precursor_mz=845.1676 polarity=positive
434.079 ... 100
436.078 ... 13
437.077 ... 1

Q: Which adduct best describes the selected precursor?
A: [2M+Na]+
Q: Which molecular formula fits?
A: C20H17N3O5S
Q: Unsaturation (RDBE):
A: 14
Q: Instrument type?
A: Bruker timsTOF Pro 2
Q: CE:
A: 60 eV
Q: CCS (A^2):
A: 269.4
